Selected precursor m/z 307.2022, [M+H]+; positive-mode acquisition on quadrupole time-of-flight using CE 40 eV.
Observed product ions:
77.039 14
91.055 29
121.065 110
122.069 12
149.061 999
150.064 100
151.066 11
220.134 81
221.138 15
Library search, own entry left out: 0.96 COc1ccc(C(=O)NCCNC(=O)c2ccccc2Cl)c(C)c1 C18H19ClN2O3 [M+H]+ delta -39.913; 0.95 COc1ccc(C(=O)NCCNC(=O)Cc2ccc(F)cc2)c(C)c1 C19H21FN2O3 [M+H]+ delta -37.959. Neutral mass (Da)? 306.1943. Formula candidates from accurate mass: C14H27FN2O4 (-1.8 ppm), C17H26N2O3 (+1.9 ppm), C15H23FN6 (-6.2 ppm); 15 CHNOPSFCl formulas within 10 ppm. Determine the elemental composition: C17H26N2O3. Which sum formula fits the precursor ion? C17H27N2O3+. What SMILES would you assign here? COc1ccc(C(=O)NC(C)CCN2CCOCC2)c(C)c1.
